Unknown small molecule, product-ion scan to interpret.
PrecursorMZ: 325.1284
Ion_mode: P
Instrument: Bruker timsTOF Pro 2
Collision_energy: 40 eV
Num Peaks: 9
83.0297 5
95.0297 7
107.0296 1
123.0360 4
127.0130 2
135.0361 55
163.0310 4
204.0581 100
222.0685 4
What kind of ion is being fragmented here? [M+H]+
Can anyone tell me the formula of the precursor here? C15H16F3N4O+
What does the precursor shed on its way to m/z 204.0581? C5H9F2N
Formula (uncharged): C15H15F3N4O
IHD? 9
Which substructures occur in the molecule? amide, benzene ring, aryl fluoride
Translate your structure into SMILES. c1(C)nc(C(=O)N(CC(F)F)C2CC2)nn1-c1ccc(F)cc1
Proposed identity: N-cyclopropyl-N-(2,2-difluoroethyl)-1-(4-fluorophenyl)-5-methyl-1H-1,2,4-triazole-3-carboxamide
